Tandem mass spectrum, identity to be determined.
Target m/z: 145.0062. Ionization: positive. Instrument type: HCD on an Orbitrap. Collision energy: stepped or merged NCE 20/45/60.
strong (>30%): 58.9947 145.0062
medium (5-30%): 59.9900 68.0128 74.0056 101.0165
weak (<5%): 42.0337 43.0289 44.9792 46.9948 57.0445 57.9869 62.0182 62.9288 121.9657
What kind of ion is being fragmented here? [M+H]+
Monoisotopic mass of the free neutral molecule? 143.9993
PRECURSOR_FORMULA: C4H5N2O2S+
Fragment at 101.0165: C3H5N2S+
Formula: C4H4N2O2S
Write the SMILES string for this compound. O=C(O)Cc1csnn1
